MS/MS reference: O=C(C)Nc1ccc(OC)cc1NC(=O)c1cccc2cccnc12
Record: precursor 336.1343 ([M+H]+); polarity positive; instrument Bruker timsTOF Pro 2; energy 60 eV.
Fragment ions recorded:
77.039 / 5 "C6H5+"
101.039 / 13
128.050 / 100 "C9H6N+"
142.065 / 4
155.061 / 4 "C10H7N2+"
156.045 / 27 "C10H6NO+"
193.077 / 4
233.094 / 8
261.090 / 8
